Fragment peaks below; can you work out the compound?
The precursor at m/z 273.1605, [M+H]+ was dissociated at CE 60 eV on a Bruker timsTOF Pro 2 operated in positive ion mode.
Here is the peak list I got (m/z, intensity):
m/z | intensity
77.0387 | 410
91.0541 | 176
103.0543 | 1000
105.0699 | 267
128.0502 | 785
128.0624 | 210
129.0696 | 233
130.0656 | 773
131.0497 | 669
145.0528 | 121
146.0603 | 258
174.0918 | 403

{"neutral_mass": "272.1525", "precursor_ion": "C16H21N2O2+", "formula": "C16H20N2O2", "smiles": "O=C(CC1CC1)NCCN1CCc2ccccc2C1=O"}
